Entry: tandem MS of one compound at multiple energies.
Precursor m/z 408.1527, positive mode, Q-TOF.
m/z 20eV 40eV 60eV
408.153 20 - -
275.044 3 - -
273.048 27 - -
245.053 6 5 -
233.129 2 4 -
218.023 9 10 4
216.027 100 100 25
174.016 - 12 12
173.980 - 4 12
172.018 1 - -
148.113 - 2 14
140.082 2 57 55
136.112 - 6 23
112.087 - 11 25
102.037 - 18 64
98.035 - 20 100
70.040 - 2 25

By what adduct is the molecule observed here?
[M+H]+
What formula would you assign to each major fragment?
216.027 C7H10N3OS2+, 174.016 C5H8N3S2+, 173.980 C4H4N3OS2+, 148.113 C10H14N+, 136.112 C9H14N+
Formula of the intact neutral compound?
C18H25N5O2S2
Annotation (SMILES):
c1c(C)cc(C)c(NC(=O)CNC(=O)CSc2nnc(NC(C)C)s2)c1C
